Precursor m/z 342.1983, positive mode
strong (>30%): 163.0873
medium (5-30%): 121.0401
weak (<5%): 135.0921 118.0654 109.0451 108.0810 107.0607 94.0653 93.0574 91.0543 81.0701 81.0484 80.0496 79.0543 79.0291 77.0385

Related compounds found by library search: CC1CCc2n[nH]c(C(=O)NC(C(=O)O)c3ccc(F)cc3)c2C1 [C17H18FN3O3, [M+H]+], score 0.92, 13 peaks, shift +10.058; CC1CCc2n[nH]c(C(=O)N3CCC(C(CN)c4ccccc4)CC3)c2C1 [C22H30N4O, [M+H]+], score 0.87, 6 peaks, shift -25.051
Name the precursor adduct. [M+H]+
Formula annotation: C20H24FN3O
Assign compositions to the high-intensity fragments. 163.0873 C9H11N2O+; 121.0401 C6H5N2O+; 91.0543 C7H7+; 79.0291 C4H3N2+
In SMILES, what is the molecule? CC1CCc2n[nH]c(C(=O)N3CC(c4ccc(F)cc4)CC3C)c2C1
What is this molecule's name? 3-[4-(4-fluorophenyl)-2-methylpyrrolidine-1-carbonyl]-5-methyl-4,5,6,7-tetrahydro-2H-indazole
Which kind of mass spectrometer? Bruker timsTOF Pro 2
Which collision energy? 60 eV
Collision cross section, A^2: 185.8
